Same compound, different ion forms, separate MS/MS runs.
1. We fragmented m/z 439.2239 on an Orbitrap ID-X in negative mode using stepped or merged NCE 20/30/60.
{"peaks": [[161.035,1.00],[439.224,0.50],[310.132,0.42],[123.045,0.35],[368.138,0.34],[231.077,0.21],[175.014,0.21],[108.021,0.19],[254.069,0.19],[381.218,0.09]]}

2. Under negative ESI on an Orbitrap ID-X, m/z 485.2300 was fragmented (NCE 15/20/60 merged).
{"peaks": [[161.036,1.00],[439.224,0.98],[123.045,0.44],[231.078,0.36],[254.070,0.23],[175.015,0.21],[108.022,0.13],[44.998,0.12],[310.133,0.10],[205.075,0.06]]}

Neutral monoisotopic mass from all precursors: 440.2312 from 439.2239 as [M-H]-; 440.2318 from 485.2300 as [M+HCOO]-.
1. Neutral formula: C25H32N2O5
2. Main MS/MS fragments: from the [M+HCOO]- precursor, 439.224 C25H31N2O5-, 254.070 C14H10N2O3-, 231.078 C12H11N2O3-, 123.045 C7H7O2-, 108.022 C6H4O2-
3. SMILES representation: COc1cccc(OCC(=O)Nc2ccc3c(c2)N(CCC(C)C)C(=O)C(C)(C)CO3)c1
